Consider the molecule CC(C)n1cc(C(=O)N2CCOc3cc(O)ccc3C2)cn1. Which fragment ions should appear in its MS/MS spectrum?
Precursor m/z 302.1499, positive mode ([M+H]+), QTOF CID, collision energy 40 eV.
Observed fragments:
95.0247 999 C4H3N2O+
137.0717 328 C7H9N2O+
138.0689 92
180.1140 22 C9H14N3O+
